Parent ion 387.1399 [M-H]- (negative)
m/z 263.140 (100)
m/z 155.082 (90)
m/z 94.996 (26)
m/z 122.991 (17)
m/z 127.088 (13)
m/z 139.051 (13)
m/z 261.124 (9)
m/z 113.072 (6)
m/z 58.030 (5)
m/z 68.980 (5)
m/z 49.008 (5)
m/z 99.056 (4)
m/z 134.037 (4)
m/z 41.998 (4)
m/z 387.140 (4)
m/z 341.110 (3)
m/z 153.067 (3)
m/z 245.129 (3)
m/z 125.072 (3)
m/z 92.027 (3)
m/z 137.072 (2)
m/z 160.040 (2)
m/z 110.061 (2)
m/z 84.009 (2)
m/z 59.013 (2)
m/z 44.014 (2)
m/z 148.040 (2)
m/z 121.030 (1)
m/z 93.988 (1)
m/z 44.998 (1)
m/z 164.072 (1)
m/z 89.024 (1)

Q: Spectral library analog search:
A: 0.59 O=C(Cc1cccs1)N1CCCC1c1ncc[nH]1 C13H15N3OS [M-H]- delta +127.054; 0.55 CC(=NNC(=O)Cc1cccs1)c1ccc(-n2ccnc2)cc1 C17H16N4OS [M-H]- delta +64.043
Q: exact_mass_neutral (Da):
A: 388.1457
Q: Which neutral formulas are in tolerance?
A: C20H21F5O2 (+2.6 ppm), C10H23ClF2N10S (-3.3 ppm), C20H24N2O4S (+3.9 ppm); 62 CHNOPSFCl formulas within 5 ppm
Q: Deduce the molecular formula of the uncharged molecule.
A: C20H24N2O4S
Q: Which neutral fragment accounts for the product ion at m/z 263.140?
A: C6H4OS
Q: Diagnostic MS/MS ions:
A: 41.998 = cyanate
Q: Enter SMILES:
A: COc1ccc(C(O)CNC(=O)C2CCCN2C(=O)Cc2cccs2)cc1
Q: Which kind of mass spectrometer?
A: Orbitrap ID-X, MSn scans merged into one pseudo-MS2
Q: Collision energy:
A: stepped or merged NCE 20/30/40/60
